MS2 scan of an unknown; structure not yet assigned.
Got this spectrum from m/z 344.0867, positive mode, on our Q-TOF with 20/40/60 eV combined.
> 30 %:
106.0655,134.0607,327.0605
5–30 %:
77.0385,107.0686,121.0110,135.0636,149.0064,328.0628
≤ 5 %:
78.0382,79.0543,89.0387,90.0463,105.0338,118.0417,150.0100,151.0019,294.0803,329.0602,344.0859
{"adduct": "[M+H]+", "formula": "C17H14FN3O2S", "smiles": "NC(=O)c1ccc(CSc2nnc(Cc3ccccc3F)o2)cc1"}
